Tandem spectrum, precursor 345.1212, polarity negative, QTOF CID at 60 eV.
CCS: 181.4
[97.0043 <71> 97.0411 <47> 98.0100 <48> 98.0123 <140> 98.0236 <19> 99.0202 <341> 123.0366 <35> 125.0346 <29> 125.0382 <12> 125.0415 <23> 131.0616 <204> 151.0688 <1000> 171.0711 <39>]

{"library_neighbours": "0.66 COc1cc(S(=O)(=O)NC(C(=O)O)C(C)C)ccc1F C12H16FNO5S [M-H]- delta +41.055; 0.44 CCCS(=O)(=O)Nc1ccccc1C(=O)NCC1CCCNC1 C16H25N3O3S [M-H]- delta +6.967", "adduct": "[M-H]-", "formula": "C14H20F2N4O2S", "smiles": "CSCCC(NC(=O)c1c(C(F)F)nc2n1CCCC2)C(N)=O"}
